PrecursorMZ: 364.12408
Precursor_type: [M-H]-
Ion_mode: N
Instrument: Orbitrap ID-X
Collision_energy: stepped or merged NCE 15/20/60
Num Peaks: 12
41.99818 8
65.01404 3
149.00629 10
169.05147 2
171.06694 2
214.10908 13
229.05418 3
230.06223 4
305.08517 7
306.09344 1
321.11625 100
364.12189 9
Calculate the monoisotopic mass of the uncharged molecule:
365.1310
Which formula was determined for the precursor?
C19H18N5OS-
Assign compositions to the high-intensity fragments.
305.08517 C17H13N4S-; 149.00629 C8H5OS-; 41.99818 CNO-
Fragment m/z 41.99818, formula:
CNO-
The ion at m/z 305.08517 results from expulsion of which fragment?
C2H5NO
Which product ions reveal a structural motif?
41.99818 = cyanate
Neutral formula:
C19H19N5OS
Index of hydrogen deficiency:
13
Substructures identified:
amide; nitrile; thioether; benzene ring; pyridine
Deduced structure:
c1cccc(C(Sc2nc(N(C)C)c(C#N)c(CC)c2C#N)C(N)=O)c1
